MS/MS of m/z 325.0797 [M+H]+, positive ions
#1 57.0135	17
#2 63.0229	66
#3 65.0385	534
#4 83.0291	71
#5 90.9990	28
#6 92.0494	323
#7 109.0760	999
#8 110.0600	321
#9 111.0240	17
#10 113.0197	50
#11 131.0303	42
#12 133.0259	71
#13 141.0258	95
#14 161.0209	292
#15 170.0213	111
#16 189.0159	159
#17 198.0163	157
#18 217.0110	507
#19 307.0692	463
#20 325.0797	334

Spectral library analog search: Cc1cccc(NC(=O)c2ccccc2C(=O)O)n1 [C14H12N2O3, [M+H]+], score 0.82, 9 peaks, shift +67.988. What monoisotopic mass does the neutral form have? 324.0722. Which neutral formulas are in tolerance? C7H13ClF4N6O2 (-0.1 ppm), C9H19ClF2N2O4S (+0.7 ppm), C15H11F3N2O3 (+0.8 ppm), C11H21N2O3PS2 (-2.2 ppm), C7H15F3N4O5S (+2.8 ppm); 48 CHNOPSFCl formulas within 5 ppm. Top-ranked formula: C15H11F3N2O3. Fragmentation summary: 307.0692 C15H10F3N2O2+; 217.0110 C9H4F3O3+; 161.0209 C7H4F3O+; 109.0760 C6H9N2+; 92.0494 C6H6N+. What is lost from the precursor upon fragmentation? H2O (water) to 307.0692. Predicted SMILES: Cc1cccc(NC(=O)c2ccc(C(F)(F)F)cc2C(=O)O)n1. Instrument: Orbitrap ID-X, MSn scans merged into one pseudo-MS2. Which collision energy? NCE 20/30/40/60 merged.
